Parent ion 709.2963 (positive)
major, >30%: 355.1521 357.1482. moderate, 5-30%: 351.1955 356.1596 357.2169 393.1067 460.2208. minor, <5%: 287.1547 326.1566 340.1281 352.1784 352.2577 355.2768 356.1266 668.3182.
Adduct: [2M+H]+
Formula: C16H23ClN4O3
Rdbe: 7
Instrument: Bruker timsTOF Pro 2
Collision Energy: 20/40 eV combined
Ccs: 258.0
